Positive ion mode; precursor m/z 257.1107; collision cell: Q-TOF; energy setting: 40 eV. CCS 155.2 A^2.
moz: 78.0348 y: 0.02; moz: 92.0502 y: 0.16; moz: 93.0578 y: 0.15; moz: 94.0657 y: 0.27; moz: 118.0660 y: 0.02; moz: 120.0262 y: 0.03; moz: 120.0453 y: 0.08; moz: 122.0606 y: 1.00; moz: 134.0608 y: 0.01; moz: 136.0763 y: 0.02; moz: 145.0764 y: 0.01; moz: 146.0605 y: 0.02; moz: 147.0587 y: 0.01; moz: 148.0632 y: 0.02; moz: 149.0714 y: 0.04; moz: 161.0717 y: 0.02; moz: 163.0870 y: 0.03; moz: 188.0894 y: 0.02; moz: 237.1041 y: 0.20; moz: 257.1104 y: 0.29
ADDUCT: [M+H]+
FORMULA: C12H14F2N2O2
FRAGMENTS: 237.1041 C12H14FN2O2+, 149.0714 C8H9N2O+, 122.0606 C7H8NO+, 120.0262 C4H4F2NO+, 94.0657 C6H8N+, 93.0578 C6H7N+
NEUTRAL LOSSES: FH (hydrogen fluoride) to 237.1041
SMILES: N1(C(=O)c2ccc(C)nc2)CCOCC(F)(F)C1
